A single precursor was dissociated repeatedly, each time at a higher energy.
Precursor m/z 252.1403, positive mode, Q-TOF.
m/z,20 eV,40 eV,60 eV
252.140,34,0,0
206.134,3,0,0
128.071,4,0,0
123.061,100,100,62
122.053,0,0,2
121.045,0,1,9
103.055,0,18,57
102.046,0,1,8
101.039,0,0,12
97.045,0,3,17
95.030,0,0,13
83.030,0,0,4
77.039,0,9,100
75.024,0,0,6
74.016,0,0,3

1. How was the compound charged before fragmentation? [M+H]+
2. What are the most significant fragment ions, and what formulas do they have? 123.061 C8H8F+, 103.055 C8H7+, 97.045 C6H6F+, 95.030 C6H4F+
3. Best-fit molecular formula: C14H18FNO2
4. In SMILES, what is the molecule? Cc1ccc(F)cc1CN1CCCCC1C(=O)O
